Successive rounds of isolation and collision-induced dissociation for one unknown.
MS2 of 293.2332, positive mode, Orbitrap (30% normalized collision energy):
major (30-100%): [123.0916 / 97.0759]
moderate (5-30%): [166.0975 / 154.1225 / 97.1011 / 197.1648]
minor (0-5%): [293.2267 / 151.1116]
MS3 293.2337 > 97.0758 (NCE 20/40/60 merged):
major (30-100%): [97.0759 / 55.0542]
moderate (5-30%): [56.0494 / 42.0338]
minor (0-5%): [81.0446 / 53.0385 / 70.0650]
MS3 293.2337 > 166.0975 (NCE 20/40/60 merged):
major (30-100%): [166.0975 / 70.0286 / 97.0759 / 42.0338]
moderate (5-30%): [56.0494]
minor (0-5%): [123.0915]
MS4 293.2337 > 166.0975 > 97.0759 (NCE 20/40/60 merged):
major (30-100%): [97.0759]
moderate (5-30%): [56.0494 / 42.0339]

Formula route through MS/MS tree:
C16H29N4O+ -(C11H20N2O)-> C5H9N2+
C16H29N4O+ -(C8H17N)-> C8H12N3O+ -(C3H3NO)-> C5H9N2+
Question: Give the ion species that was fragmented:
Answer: [M+H]+
Question: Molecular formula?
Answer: C16H28N4O
Question: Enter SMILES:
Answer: Cc1c(C(C)NC(=O)N(C)CC2CCCCC2)cnn1C
